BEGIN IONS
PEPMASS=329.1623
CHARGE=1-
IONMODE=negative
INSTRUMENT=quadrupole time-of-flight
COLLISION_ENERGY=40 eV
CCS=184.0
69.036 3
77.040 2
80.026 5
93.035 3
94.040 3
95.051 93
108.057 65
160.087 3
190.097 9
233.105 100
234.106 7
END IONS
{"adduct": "[M-H]-", "formula": "C17H22N4O3", "smiles": "CCc1ccoc1C(=O)NC1CCOCC1Nc1ccnc(C)n1"}
